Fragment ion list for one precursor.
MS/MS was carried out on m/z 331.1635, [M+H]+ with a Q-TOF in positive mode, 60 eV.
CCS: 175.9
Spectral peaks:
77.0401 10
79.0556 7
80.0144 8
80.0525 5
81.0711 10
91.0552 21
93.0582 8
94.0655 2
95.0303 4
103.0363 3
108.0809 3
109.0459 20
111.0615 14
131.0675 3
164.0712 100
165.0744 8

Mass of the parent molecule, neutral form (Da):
330.1555
Neutral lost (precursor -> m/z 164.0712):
C7H12F3N
Top-ranked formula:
C16H21F3N2O2
Proposed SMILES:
O=C(NC1CCCC(C(F)(F)F)C1)c1noc2c1CCCCC2
